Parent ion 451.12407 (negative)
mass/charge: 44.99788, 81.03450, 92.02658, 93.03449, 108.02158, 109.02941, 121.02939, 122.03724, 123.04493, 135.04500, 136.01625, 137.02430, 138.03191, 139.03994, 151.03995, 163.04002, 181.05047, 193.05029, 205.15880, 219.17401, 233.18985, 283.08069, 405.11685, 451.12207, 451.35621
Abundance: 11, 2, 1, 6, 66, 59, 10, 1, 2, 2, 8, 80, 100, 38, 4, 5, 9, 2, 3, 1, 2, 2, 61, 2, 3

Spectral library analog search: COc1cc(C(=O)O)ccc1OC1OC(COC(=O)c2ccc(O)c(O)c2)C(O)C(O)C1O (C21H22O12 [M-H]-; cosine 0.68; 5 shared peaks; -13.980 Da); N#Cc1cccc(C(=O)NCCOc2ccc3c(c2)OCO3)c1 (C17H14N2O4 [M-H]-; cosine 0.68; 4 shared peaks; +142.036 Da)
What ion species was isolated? [M+HCOO]-
Neutral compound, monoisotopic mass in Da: 406.1264
What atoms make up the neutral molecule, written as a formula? C20H22O9
Fragment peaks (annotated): 405.11685 C20H21O9-; 138.03191 C7H6O3-; 137.02430 C7H5O3-; 109.02941 C6H5O2-; 108.02158 C6H4O2-
What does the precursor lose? CH2O2 (formic acid from the adduct) to 405.11685
How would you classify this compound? Carbohydrates and carbohydrate conjugates
From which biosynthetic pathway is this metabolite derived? Shikimates and Phenylpropanoids / Phenolic acids (C6-C1)
Output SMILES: O=C(OCC1OC(Oc2ccc(O)cc2CO)C(O)C(O)C1O)c1ccccc1
What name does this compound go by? Nigracin
Instrument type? Orbitrap ID-X, MSn scans merged into one pseudo-MS2
CE: merged NCE 15/20/40/60
